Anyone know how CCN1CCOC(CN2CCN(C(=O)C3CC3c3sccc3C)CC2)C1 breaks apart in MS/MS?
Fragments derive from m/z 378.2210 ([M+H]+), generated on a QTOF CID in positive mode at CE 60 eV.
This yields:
++, 5-30%: m/z 91.054 [C7H7+], 104.062, 122.019 [C7H6S+], 128.107 [C7H14NO+], 135.027 [C8H7S+]
+++, above 30% of base peak: m/z 97.011 [C5H5S+], 103.054, 131.050, 132.057, 137.042 [C8H9S+], 150.014, 165.037 [C9H9OS+]
CCS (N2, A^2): 191.9
